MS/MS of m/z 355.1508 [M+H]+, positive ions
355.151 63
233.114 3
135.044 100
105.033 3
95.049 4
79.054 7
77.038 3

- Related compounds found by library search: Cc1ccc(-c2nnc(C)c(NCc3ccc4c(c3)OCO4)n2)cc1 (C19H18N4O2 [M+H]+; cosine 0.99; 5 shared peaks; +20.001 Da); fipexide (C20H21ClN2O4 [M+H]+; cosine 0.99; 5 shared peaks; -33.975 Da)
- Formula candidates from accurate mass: C16H28ClFO3S (+1.0 ppm), C17H18N6O3 (-1.5 ppm), C15H28FO4PS (+1.5 ppm), C12H18F4N6O2 (+2.2 ppm), C15H31O3PS2 (-4.8 ppm); 40 CHNOPSFCl formulas within 5 ppm
- State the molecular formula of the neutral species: C17H18N6O3
- Write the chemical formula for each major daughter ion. 135.044 C8H7O2+, 95.049 C6H7O+, 79.054 C6H7+
- Any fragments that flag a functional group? 135.044 = methylenedioxybenzyl or methoxybenzoyl; 77.038 = phenyl
- Identify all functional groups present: methoxy; benzene ring; pyrimidine
- Inferred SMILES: O1COc2ccc(CNc3nc(NCCOC)c4nccnc4n3)cc21
- Which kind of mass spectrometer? Orbitrap ID-X
- Energy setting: stepped or merged NCE 15/20/45/60
